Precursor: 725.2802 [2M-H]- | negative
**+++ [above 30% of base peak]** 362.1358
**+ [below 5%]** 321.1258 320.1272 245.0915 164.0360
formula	C17H21N3O6
precursor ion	C34H41N6O12-
smiles	c1(C(=O)N2CCOC(CN(CC(=O)O)C(C)=O)C2)cccc(C(N)=O)c1
instrument	Bruker timsTOF Pro 2
collision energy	40 eV
ccs	245.1
